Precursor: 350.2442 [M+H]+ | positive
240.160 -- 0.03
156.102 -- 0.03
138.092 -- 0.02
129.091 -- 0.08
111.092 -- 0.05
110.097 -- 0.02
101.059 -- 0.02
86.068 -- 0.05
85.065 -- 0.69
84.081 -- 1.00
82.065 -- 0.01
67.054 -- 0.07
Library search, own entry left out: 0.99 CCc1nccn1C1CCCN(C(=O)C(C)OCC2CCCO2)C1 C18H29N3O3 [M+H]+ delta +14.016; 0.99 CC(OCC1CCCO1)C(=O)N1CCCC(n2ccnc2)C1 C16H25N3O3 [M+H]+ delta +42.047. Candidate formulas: C12H31N9OS (-0.9 ppm), C19H31N3O3 (+1.1 ppm), C12H28FN9O2 (+5.5 ppm), C19H34ClF2N (+6.1 ppm); 16 CHNOPSFCl formulas within 10 ppm. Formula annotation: C19H31N3O3. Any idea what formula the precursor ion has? C19H32N3O3+. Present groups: amide; piperidine; imidazole. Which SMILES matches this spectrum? CC(OCC1CCCO1)C(=O)N1CCCC(n2ccnc2C(C)C)C1. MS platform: Bruker timsTOF Pro 2. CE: 40 eV. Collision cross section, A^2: 182.1.
